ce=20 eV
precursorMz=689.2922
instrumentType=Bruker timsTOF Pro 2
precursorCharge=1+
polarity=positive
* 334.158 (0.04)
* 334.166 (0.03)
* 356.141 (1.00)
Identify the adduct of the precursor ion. [2M+Na]+. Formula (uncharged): C17H23N3O2S.
